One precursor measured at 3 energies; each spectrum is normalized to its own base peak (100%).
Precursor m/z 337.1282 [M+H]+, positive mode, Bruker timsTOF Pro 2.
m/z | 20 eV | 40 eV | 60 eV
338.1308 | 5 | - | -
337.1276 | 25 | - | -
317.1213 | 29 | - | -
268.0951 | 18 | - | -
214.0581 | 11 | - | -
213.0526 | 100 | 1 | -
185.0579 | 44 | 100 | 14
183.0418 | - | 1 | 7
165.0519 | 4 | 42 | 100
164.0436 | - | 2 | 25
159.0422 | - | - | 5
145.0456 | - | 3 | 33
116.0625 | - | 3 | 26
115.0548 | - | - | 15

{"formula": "C16H15F3N4O", "name": "1-(1-{1-[3-(trifluoromethyl)phenyl]cyclopropanecarbonyl}azetidin-3-yl)-1H-1,2,3-triazole", "smiles": "n1(C2CN(C(=O)C3(c4cccc(C(F)(F)F)c4)CC3)C2)ccnn1"}
